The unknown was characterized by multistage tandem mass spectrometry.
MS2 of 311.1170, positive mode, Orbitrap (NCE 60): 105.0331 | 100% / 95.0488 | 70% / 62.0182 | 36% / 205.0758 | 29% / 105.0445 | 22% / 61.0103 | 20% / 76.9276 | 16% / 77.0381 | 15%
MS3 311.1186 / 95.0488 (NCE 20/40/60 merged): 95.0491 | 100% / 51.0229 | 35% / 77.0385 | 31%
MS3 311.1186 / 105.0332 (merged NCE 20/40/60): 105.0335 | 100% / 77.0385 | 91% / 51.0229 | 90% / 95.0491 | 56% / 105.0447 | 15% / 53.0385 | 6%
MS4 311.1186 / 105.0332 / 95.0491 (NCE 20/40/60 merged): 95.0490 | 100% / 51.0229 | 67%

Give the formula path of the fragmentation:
C21H15N2O+, minus C14H10N2 gives C7H5O+
Q: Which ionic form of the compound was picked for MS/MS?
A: [M+H]+
Q: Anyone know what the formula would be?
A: C21H14N2O
Q: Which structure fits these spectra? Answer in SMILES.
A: Cc1c(C#N)c2c3ccccc3ccn2c1C(=O)c1ccccc1
